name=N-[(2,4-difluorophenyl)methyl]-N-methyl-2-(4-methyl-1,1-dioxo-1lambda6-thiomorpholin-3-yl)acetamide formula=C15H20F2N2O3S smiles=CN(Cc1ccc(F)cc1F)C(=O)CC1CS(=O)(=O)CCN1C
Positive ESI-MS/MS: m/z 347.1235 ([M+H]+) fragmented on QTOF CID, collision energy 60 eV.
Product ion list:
weak, ≤ 5 %:
67.0421; 70.0652
medium, 5–30 %:
72.0444; 77.0055; 83.0726; 84.0807; 86.0601; 120.0118; 150.0402
strong, > 30 %:
82.0652; 127.0357; 148.0433
